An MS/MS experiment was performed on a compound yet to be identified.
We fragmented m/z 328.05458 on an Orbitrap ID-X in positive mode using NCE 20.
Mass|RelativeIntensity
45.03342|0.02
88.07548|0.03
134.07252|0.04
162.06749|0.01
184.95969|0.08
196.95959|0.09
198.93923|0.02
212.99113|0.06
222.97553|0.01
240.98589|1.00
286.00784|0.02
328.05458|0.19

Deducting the [M+H]+ adduct from the precursor gives 328.05458 - 1.0073 = 327.0473 Da.
Allowing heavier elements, C14H18BrNO3 fits at +0.9 ppm (RDBE 6).
MS2 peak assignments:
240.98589 C10H10BrO2+, loss of morpholine (C4H9NO)
212.99113 C9H10BrO+, loss of C5H9NO2
196.95959 C8H6BrO+, loss of C6H13NO2
184.95969 C7H6BrO+, loss of C7H13NO2
134.07252 C9H10O+, loss of C5H9BrNO2
Putative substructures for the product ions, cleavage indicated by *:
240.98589 *C(=O)c1cc(Br)ccc1OCCC
212.99113 *c1cc(Br)ccc1OCCC
196.95959 *CCOc1ccc(Br)cc1*
184.95969 *COc1ccc(Br)cc1*
This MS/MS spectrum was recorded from CCCOc1ccc(Br)cc1C(=O)N1CCOCC1, which has the formula C14H18BrNO3.
